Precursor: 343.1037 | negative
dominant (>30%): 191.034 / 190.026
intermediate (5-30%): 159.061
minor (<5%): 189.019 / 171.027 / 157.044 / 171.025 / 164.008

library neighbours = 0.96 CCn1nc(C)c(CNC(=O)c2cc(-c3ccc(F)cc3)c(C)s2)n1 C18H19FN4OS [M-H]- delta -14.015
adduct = [M-H]-
formula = C17H17FN4OS
smiles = Cc1sc(C(=O)NCc2nnc(C)n2C)cc1-c1ccc(F)cc1
name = N-[(4,5-dimethyl-4H-1,2,4-triazol-3-yl)methyl]-4-(4-fluorophenyl)-5-methylthiophene-2-carboxamide
instrument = Bruker timsTOF Pro 2
collision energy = 40 eV
ccs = 190.4
